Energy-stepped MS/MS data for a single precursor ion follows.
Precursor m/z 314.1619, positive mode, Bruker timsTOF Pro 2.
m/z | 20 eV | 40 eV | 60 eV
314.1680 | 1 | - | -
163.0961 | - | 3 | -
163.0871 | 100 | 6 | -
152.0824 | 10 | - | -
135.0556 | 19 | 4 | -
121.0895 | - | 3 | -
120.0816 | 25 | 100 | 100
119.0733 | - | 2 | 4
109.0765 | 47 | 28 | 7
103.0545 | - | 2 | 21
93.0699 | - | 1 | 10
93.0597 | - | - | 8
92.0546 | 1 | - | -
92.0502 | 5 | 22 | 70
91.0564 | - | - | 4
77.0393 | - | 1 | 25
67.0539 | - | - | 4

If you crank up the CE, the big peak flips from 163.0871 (C9H11N2O+) to 120.0816 (C8H10N+).
- By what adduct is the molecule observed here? [M+H]+
- For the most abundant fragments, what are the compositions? 163.0871 C9H11N2O+; 135.0556 C7H7N2O+; 120.0816 C8H10N+; 109.0765 C6H9N2+; 103.0545 C8H7+; 92.0502 C6H6N+; 77.0393 C6H5+
- Predicted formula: C16H19N5O2
- Resolved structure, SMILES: CC(NC(=O)NCc1ccccn1)c1ccc(NC(N)=O)cc1
